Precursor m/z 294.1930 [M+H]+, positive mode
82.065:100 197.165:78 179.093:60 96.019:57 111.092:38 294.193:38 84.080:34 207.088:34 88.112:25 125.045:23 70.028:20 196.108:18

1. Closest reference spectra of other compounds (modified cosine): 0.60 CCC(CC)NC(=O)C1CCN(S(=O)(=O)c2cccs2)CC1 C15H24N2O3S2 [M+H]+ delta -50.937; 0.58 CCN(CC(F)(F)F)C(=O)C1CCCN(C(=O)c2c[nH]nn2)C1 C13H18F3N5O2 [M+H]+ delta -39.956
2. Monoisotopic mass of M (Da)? 293.1852
3. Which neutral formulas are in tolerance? C14H23N5O2 (+1.9 ppm), C11H24FN5O3 (-2.0 ppm), C13H28ClN3O2 (-4.4 ppm), C9H24ClN9 (+4.8 ppm); 6 CHNOPSFCl formulas within 5 ppm
4. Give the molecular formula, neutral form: C14H23N5O2
5. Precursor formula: C14H24N5O2+
6. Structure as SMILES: CC(C)C(C)NC(=O)C1CCN(C(=O)c2cn[nH]n2)CC1
7. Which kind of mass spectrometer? Orbitrap ID-X
8. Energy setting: merged NCE 20/30/60
